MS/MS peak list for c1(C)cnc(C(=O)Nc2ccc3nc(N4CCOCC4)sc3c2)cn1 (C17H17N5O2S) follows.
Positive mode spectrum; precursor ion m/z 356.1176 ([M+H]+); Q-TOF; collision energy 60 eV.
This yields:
moderate, 5-30% at m/z 93.0447 [C5H5N2+],95.0608 [C5H7N2+],150.0012,158.0480,165.0123,176.0041,204.0236 [C9H6N3OS+],216.0228 [C10H6N3OS+],262.0646 [C12H12N3O2S+].
intense, 30-100% at m/z 177.0122 [C8H5N2OS+],191.0280 [C9H7N2OS+],218.0390 [C10H8N3OS+].
Collision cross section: 190.5
